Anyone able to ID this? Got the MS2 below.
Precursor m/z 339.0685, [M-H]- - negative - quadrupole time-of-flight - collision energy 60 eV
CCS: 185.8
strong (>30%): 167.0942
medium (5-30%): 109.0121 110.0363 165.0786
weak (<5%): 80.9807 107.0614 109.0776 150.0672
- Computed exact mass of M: 340.0761
- Best-matching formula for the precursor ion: C14H16ClN4O2S-
- Fragment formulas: 167.0942 C7H11N4O-; 165.0786 C7H9N4O-; 109.0121 C6H5S-
- Fragment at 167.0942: C7H11N4O-
- What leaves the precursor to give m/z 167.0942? C7H5ClOS
- Give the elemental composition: C14H17ClN4O2S
- What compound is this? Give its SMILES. O=C(CCc1ccc(Cl)s1)N1CCC(c2nc(=O)[nH][nH]2)CC1
